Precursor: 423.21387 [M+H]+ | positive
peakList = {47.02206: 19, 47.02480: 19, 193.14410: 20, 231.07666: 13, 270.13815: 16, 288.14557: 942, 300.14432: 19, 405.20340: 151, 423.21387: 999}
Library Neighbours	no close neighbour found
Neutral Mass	422.2066
Candidate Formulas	C22H26N6O3 (-0.1 ppm), C18H30F3N4O2P (+1.8 ppm), C21H30N2O7 (+3.1 ppm), C12H33ClFN8O3P (-4.7 ppm); 59 CHNOPSFCl formulas within 5 ppm
Formula	C22H26N6O3
Fragments	405.20340 C22H25N6O2+
Rdbe	13
Smiles	COc1ccc(NC(=O)c2cn(-c3cc(N4CCCC(C)C4)ncn3)cn2)c(OC)c1
Name	N-(2,4-DIMETHOXYPHENYL)-1-[6-(3-METHYLPIPERIDIN-1-YL)PYRIMIDIN-4-YL]-1H-IMIDAZOLE-4-CARBOXAMIDE
Instrument	Orbitrap ID-X
Collision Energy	NCE 20
